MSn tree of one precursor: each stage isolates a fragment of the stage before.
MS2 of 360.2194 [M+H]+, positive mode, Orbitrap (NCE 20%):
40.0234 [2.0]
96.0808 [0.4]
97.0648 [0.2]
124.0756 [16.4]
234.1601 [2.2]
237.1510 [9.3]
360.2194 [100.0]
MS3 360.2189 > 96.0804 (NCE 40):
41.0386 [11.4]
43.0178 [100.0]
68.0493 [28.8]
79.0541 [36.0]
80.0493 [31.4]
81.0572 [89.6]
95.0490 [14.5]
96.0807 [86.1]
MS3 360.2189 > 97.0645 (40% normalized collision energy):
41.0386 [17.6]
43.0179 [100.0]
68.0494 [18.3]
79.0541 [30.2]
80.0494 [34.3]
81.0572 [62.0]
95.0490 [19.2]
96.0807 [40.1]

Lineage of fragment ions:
C19H27FN5O+ -(C13H17FN4O)-> C6H10N+
{"formula": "C19H26FN5O", "smiles": "CCc1ncnc(N2CC3CN(Cc4ncoc4C(C)C)CC3C2)c1F"}
